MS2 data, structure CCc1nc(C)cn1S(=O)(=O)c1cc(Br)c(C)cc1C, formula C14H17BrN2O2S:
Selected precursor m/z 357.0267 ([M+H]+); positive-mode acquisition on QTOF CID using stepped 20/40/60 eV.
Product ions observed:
357.0270=100.0 C14H18BrN2O2S+
182.9811=75.4 C8H8Br+
109.0765=54.4 C6H9N2+
104.0627=51.3 C8H8+
110.0844=29.2 C6H10N2+
103.0547=26.7 C8H7+
78.0474=15.9
246.9431=15.4 C8H8BrO2S+
